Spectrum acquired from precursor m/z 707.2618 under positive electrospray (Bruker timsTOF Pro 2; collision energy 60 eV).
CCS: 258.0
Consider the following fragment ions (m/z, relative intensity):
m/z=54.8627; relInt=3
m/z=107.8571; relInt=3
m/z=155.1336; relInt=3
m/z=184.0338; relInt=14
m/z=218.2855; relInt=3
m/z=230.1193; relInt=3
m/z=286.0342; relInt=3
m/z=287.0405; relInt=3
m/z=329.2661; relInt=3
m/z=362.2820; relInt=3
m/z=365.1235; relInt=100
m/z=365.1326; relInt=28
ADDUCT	[2M+Na]+
NEUTRAL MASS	342.1380
FORMULA	C19H19FN2O3
PRECURSOR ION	C38H38F2N4NaO6+
RDBE	11
SMILES	COc1ccc(F)cc1C(=O)N1CCC(C(N)=O)(c2ccccc2)C1
